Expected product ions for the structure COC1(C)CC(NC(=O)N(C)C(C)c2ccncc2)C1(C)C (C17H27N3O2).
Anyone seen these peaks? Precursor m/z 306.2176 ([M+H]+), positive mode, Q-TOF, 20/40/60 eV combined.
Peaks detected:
High (> 30 %): 306.2179 [C17H28N3O2+] 135.0925 [C8H11N2+] 80.0499 [C5H6N+] 106.0659 [C7H8N+]
Mid (5–30 %): 274.1916 [C16H24N3O+] 94.0659 [C6H8N+] 95.0863 [C7H11+]
Low (≤ 5 %): 121.0768 [C7H9N2+] 137.1069 [C8H13N2+] 122.0838 [C7H10N2+] 112.1125 [C7H14N+] 67.0548 [C5H7+] 163.0871 [C9H11N2O+] 180.1132 [C9H14N3O+] 118.0657 [C8H8N+] 108.0804 [C7H10N+]
